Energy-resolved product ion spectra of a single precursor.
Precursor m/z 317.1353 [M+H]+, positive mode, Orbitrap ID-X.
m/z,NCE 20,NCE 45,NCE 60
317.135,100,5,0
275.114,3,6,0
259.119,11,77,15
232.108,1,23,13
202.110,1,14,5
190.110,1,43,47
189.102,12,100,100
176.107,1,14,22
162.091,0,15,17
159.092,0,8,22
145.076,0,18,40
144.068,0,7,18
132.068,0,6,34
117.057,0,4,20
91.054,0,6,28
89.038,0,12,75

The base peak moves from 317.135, C14H17N6O3+, at the lowest energy to 189.102, C11H13N2O+, at the highest.
Which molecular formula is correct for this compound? C14H16N6O3
Write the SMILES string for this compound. Nc1nonc1C(=O)NN=Cc1ccc(N2CCOCC2)cc1
